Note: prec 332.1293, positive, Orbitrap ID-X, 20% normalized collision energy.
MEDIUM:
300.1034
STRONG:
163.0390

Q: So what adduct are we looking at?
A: [M+H]+
Q: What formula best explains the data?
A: C18H18FNO4
Q: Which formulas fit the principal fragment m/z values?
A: 300.1034 C17H15FNO3+, 163.0390 C9H7O3+
Q: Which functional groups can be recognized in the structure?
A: ester; amide; methoxy; benzene ring; aryl fluoride
Q: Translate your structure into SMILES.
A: COC(=O)c1ccc(C(=O)NCC(OC)c2cccc(F)c2)cc1
